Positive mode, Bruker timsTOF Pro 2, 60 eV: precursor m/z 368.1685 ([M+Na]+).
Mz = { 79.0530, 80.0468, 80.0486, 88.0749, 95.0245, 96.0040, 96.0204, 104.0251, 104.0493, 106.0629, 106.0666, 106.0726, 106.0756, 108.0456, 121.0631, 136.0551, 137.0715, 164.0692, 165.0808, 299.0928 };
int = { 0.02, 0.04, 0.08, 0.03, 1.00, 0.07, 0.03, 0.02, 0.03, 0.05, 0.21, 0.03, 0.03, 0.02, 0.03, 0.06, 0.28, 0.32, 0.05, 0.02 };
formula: C17H23N5O3
precursor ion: C17H23N5NaO3+
fragments: 137.0715 C7H9N2O+, 106.0629 C5H9NNa+, 95.0245 C4H3N2O+, 88.0749 C4H10NO+, 80.0486 C5H6N+, 80.0468 C3H7NNa+
smiles: CC1OCCN(C(=O)c2cn(C(C)C)cn2)C1c1nc(C2CC2)no1
